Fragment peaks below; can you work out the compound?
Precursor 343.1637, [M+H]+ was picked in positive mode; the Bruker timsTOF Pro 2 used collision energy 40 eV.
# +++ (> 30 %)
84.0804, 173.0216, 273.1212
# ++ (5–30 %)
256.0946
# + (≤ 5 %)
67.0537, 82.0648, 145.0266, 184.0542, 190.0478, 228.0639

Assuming [M+H]+, subtracting the adduct gives 343.1637 - 1.0073 = 342.1564 Da for the neutral.
Of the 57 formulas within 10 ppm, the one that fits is C17H21F3N2O2 (+2.7 ppm, RDBE 7).
Fragment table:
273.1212 C13H16F3N2O+, loss of C4H6O
256.0946 C13H13F3NO+, loss of C4H9NO
190.0478 C8H7F3NO+, loss of C9H15NO
173.0216 C8H4F3O+, loss of C9H18N2O
84.0804 C5H10N+, loss of C12H12F3NO2; tetrahydropyridinium (piperidine type)
Assign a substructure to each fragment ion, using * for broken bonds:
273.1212 *N1CCC(NC(=O)c2ccc(C(F)(F)F)cc2)CC1
256.0946 *CCC(CC*)NC(=O)c1ccc(C(F)(F)F)cc1
190.0478 *NC(=O)c1ccc(C(F)(F)F)cc1
173.0216 *C(=O)c1ccc(C(F)(F)F)cc1
With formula C17H21F3N2O2, the structure that explains the spectrum is CC(C)C(=O)N1CCC(NC(=O)c2ccc(C(F)(F)F)cc2)CC1.
